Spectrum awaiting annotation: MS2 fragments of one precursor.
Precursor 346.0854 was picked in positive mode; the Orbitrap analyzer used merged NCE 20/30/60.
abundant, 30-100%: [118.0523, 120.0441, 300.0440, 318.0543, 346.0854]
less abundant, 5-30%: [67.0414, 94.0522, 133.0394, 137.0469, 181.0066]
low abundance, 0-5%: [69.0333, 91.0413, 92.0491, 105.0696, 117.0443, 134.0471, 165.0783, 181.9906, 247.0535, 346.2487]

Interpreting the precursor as [M+H]+ gives M = 346.0854 - 1.0073, i.e. 345.0781 Da.
Candidates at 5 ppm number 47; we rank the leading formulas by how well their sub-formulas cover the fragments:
C16H15N3O4S -0.6 ppm, 100%
C11H16ClN7O2S +1.9 ppm, 100%
C13H16FN3O5S -3.9 ppm, 100%
C15H13FN5O2P -2.8 ppm, 97%
C14H9F2N7O2 -1.3 ppm, 96%
Rather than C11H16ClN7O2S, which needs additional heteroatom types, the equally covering C16H15N3O4S is selected (-0.6 ppm, RDBE 11).
Which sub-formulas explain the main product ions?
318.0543 C14H12N3O4S+, loss of ethylene (C2H4)
300.0440 C14H10N3O3S+, loss of ethanol (C2H6O)
181.9906 C7H4NO3S+, loss of C9H12N2O
181.0066 C7H5N2O2S+, loss of C9H11NO2
137.0469 C7H7NO2+, loss of C9H9N2O2S
120.0441 C7H6NO+, loss of C9H10N2O3S
118.0523 C7H6N2+, loss of C9H10NO4S
117.0443 C7H5N2+, loss of C9H11NO4S
Q: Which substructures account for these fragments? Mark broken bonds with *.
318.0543 *OC(=O)c1ccc(NS(=O)(=O)c2c[nH]c3ncccc23)cc1
300.0440 *C(=O)c1ccc(NS(=O)(=O)c2c[nH]c3ncccc23)cc1
181.9906 *C(=O)c1ccc(NS(*)(=O)=O)cc1
181.0066 *S(=O)(=O)c1c[nH]c2ncccc12
In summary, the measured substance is c1cc(NS(=O)(=O)c2c[nH]c3ncccc23)ccc1C(=O)OCC, of composition C16H15N3O4S.
